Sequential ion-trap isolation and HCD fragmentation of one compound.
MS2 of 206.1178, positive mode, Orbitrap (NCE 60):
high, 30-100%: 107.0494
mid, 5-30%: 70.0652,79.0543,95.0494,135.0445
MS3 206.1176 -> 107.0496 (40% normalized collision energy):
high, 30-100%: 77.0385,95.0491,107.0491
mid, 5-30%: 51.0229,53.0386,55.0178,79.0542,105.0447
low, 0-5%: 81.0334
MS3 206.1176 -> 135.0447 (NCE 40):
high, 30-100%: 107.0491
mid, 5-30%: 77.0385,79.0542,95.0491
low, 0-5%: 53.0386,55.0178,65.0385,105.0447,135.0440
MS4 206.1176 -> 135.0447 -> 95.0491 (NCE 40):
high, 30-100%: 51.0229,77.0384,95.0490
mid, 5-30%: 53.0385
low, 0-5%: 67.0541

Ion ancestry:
C12H16NO2+ -(C5H9NO)-> C7H7O+
C12H16NO2+ -(C4H9N)-> C8H7O2+ -(C2O)-> C6H7O+
1. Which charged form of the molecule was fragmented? [M+H]+
2. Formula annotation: C12H15NO2
3. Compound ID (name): 4-(pyrrolidin-1-ylmethyl)benzoic Acid
4. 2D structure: O=C(O)c1ccc(CN2CCCC2)cc1
